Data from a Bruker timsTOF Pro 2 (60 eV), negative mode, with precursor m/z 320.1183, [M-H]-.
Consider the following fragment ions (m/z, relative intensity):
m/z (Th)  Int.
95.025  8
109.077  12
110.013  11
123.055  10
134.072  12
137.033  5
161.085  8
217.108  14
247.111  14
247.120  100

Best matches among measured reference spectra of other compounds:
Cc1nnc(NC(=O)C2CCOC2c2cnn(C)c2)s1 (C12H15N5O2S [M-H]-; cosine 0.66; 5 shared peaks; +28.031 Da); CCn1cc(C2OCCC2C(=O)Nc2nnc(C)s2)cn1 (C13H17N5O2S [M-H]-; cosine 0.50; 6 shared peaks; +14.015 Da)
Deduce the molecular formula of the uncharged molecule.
C14H19N5O2S
Label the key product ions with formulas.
123.055 C6H7N2O-; 109.077 C6H9N2-
Rings/DBs:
8
Molecule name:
(2S,3S)-N-(5-methyl-1,3,4-thiadiazol-2-yl)-2-(1,3,5-trimethyl-1H-pyrazol-4-yl)oxolane-3-carboxamide
Molecular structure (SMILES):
Cn1nc(C)c(C2OCCC2C(=O)Nc2nnc(C)s2)c1C
